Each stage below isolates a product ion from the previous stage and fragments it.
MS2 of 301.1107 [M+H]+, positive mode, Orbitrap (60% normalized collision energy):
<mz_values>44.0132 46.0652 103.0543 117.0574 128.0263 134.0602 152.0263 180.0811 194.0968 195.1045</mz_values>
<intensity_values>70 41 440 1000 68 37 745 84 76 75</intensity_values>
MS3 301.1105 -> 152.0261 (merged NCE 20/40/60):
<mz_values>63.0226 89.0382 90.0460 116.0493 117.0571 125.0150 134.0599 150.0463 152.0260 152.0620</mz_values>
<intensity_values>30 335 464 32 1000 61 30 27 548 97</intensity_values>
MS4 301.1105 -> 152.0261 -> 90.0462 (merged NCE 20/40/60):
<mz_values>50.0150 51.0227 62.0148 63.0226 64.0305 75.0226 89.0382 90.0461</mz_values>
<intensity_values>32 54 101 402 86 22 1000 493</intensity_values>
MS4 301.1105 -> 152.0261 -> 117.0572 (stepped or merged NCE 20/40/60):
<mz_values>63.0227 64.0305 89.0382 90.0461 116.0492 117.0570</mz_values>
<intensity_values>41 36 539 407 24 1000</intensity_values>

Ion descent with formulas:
C17H18ClN2O+ -(C9H11NO)-> C8H7ClN+ -(CHClN)-> C7H6+
C17H18ClN2O+ -(C9H11NO)-> C8H7ClN+ -(Cl)-> C8H7N+
Question: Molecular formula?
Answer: C17H17ClN2O
Question: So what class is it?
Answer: Organoheterocyclic compounds / Benzoxazines
Question: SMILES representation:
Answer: CCN=C1Nc2ccc(Cl)cc2C(C)(c2ccccc2)O1
